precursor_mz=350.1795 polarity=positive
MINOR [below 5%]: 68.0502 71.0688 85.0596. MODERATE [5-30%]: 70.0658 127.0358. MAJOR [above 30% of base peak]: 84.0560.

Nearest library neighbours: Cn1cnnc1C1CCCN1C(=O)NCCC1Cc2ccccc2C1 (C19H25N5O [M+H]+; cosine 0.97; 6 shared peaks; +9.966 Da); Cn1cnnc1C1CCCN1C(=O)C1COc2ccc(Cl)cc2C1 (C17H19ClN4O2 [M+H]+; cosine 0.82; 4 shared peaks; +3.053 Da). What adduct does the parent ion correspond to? [M+H]+. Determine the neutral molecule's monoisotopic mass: 349.1714. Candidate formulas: C9H23ClF3N9 (+1.5 ppm), C17H21F2N5O (+2.3 ppm), C18H30Cl2FN (-4.9 ppm), C12H27F3N3O3P (-5.7 ppm), C12H21F6N5 (+6.0 ppm); 36 CHNOPSFCl formulas within 10 ppm. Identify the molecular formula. C17H21F2N5O. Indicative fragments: 70.0658 = pyrrolinium (proline/pyrrolidine immonium). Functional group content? urea, benzene ring, pyrrolidine, aryl fluoride. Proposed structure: c1nnc(C2CCCN2C(=O)NCC(C)c2ccc(F)c(F)c2)n1C. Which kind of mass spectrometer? Bruker timsTOF Pro 2. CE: 60 eV. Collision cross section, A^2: 170.4.
